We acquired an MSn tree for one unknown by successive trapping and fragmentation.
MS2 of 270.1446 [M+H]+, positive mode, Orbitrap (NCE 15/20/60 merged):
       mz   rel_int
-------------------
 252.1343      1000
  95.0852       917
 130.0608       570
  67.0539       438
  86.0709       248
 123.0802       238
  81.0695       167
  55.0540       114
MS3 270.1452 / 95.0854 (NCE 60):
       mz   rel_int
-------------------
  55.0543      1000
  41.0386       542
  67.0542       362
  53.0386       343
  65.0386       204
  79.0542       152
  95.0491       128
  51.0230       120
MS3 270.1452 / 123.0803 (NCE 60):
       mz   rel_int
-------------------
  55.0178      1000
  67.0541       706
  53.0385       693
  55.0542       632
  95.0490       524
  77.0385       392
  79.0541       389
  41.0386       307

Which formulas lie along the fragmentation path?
C12H20N3O4+, minus C5H9N3O4 gives C7H11+
C12H20N3O4+, minus C4H9N3O3 gives C8H11O+
Elemental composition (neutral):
C12H19N3O4
What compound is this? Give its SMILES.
O=C(CC1(O)CCCCC1)NCCc1nc(=O)o[nH]1
